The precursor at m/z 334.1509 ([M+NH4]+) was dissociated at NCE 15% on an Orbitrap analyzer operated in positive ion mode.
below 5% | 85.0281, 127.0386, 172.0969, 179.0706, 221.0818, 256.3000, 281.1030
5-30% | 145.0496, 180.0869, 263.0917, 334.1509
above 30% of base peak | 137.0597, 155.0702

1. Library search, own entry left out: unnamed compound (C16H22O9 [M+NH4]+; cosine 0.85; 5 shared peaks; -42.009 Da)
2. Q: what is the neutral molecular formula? C14H20O8
3. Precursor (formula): C14H24NO8+
4. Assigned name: 2-Hydroxy-4-(2-hydroxyethyl)phenyl-beta-D-glucopyranoside
5. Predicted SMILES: OCCc1ccc(OC2OC(CO)C(O)C(O)C2O)c(O)c1
6. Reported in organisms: Olea europaea
